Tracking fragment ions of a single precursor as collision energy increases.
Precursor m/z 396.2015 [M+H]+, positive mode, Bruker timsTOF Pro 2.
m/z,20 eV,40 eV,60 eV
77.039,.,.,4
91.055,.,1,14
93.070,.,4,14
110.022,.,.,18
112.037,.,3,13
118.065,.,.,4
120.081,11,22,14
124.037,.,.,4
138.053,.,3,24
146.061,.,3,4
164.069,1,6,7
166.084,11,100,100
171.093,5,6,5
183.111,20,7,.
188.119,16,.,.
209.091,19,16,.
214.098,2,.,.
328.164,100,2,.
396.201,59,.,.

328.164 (C16H21F3N3O+) is most intense at low collision energy but is overtaken by 166.084 (C7H11F3N+) at high collision energy.
{"fragments": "328.164 C16H21F3N3O+; 209.091 C8H12F3N2O+; 188.119 C8H15FN3O+; 183.111 C7H14F3N2+; 166.084 C7H11F3N+; 138.053 C5H7F3N+; 120.081 C8H10N+; 112.037 C3H5F3N+", "formula": "C19H24F3N5O", "smiles": "O=C(NCc1ccc(Cn2cccn2)cc1)NC1CCN(CC(F)(F)F)CC1"}
